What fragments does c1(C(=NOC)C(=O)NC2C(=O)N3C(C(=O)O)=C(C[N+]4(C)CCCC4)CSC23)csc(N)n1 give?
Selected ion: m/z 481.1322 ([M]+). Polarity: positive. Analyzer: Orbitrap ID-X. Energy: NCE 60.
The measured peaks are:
125.0036 [100], 86.0959 [72] [C5H12N+], 112.0210 [27] [C5H6NS+], 126.0114 [26] [C4H4N3S+], 140.0159 [22] [C6H6NOS+], 97.0101 [16], 140.9986 [15], 139.0319 [13] [C6H7N2S+], 85.0102 [12] [C4H5S+], 80.0490 [12] [C5H6N+], 167.0268 [9] [C7H7N2OS+], 152.0147 [6] [C5H4N4S+], 124.0209 [6] [C6H6NS+], 153.0223 [6] [C5H5N4S+], 53.0382 [6] [C4H5+], 181.0173 [5] [C6H5N4OS+]
